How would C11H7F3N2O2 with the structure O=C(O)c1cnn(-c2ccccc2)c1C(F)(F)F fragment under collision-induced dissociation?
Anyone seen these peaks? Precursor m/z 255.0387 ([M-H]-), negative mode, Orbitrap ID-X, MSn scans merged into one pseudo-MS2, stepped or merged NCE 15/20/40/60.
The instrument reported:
64.0066 [53] C3N2-
65.0145 [8] C3HN2-
68.9957 [45] CF3-
92.0502 [26]
117.0454 [4]
141.0457 [82] C9H5N2-
184.0378 [10]
211.0486 [100] C10H6F3N2-
